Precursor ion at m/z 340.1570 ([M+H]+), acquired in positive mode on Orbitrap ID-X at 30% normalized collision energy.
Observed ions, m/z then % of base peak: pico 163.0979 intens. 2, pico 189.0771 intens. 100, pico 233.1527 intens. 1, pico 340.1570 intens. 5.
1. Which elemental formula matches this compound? C18H18FN5O
2. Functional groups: amide; benzene ring; pyrazole; aryl fluoride
3. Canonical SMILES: Cn1cc(-c2nn(C)cc2C(=O)Nc2ccc(F)c(C3CC3)c2)cn1
